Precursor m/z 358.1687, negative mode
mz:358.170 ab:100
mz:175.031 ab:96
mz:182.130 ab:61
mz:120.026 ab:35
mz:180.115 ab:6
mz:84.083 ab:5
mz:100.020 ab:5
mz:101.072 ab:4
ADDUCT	[M-H]-
CANDIDATE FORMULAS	C18H22FN5O2 (+0.6 ppm), C21H21N5O (+3.8 ppm), C17H26FNO6 (+4.3 ppm), C10H23F2N7O5 (+8.6 ppm); 50 CHNOPSFCl formulas within 10 ppm
FORMULA	C18H22FN5O2
FRAGMENTS	182.130 C9H16N3O-, 175.031 C9H4FN2O-, 120.026 C7H3FN-
GROUPS	nitrile, urea, benzene ring, piperidine, aryl fluoride
SMILES	CC(C)N1C(=O)NC2CN(C(=O)NCc3ccc(C#N)c(F)c3)CCC21
INSTRUMENT	Bruker timsTOF Pro 2
COLLISION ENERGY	20/40/60 eV combined
CCS	187.3
